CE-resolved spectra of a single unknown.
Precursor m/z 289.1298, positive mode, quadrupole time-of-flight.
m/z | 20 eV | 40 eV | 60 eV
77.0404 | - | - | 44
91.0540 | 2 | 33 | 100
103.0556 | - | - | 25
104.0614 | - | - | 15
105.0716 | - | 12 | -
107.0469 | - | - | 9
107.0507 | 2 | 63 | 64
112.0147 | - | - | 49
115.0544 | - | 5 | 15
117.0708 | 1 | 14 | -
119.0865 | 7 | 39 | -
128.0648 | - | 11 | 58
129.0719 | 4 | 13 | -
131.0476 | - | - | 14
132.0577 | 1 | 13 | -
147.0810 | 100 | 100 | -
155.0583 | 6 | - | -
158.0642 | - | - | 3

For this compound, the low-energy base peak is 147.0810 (C10H11O+) and the high-energy base peak is 91.0540 (C7H7+).
Adduct	[M+H]+
Formula	C14H16N4O3
Smiles	C=CCOc1ccc(CN(C)C(=O)c2nc(=O)[nH][nH]2)cc1
